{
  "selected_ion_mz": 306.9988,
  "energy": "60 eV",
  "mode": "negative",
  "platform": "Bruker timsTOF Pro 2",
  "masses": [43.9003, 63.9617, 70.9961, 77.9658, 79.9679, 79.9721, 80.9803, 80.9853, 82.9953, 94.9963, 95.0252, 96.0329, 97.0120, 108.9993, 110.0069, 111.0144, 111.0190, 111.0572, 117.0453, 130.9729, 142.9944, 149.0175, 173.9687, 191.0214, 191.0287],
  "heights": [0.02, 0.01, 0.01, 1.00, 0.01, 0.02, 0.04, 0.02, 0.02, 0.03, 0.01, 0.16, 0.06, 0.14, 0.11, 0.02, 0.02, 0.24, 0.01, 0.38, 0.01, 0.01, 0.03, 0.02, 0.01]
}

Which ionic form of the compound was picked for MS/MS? [M-H]-. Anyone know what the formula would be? C10H13ClN2O3S2. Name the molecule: 5-chloro-4-methyl-N-(1-methyl-5-oxopyrrolidin-3-yl)thiophene-2-sulfonamide. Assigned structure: Cc1cc(S(=O)(=O)NC2CC(=O)N(C)C2)sc1Cl.
